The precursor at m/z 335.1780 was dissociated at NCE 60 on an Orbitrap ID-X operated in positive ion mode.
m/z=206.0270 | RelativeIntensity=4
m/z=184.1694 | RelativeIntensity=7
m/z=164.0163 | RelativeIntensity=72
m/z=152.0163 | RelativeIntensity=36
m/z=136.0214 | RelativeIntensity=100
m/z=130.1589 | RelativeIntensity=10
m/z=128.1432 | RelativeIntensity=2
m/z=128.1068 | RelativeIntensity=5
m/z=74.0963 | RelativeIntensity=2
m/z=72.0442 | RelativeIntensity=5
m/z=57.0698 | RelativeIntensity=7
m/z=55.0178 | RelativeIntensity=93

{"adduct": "[M+H]+", "candidate_formulas": "C18H26N2O2S (-2.3 ppm), C18H23FN2O3 (+4.3 ppm), C11H26N8S2 (-4.4 ppm); 21 CHNOPSFCl formulas within 5 ppm", "formula": "C18H26N2O2S", "fragments": "164.0163 C8H6NOS+, 152.0163 C7H6NOS+, 136.0214 C7H6NS+, 130.1589 C8H20N+, 55.0178 C3H3O+", "diagnostic_ions": "57.0698 = butyl cation", "smiles": "c1cccc2c1sc(=O)n2CCC(=O)N(CCCC)CCCC"}
